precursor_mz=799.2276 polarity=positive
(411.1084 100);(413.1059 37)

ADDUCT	[2M+Na]+
NEUTRAL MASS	388.1190
FORMULA	C20H21ClN2O4
INSTRUMENT	Bruker timsTOF Pro 2
COLLISION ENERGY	20/40/60 eV combined
CCS	270.0
